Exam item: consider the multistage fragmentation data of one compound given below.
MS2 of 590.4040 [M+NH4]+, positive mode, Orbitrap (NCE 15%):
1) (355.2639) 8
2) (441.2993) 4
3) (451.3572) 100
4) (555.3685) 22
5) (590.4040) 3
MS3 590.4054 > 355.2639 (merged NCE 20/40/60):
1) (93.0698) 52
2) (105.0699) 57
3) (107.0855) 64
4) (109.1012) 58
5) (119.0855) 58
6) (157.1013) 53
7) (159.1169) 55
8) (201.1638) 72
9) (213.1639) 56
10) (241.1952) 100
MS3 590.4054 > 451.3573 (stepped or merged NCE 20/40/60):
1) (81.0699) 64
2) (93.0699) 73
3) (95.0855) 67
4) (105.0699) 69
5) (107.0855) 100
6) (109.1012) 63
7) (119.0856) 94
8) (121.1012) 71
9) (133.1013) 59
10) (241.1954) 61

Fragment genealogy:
C34H56NO7+ -(C10H21NO5)-> C24H35O2+
C34H56NO7+ -(C3H9NO5)-> C31H47O2+
Which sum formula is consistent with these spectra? C34H52O7. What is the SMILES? C=C(CCC(C)C1CCC2(C)C3=C(CC(O)C12C)C1(C)CCC(OC(=O)CC(=O)O)C(C)(C)C1CC3)C(C)C(=O)O. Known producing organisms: Piptoporus betulinus.
